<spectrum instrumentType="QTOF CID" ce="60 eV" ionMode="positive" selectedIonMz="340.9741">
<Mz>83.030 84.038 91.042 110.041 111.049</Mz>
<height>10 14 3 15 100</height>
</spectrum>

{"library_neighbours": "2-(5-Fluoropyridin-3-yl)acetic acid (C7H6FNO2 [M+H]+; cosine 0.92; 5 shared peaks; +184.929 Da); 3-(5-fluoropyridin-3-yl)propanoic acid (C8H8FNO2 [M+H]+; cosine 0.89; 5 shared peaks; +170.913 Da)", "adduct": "[M+H]+", "neutral_mass": "339.9659", "formula": "C13H7BrF2N2O2", "precursor_ion": "C13H8BrF2N2O2+", "fragments": "110.041 C6H5FN+", "rdbe": "10", "smiles": "O=c1oc2cc(F)c(Br)cc2n1Cc1cncc(F)c1", "name": "5-bromo-6-fluoro-3-[(5-fluoropyridin-3-yl)methyl]-2,3-dihydro-1,3-benzoxazol-2-one"}
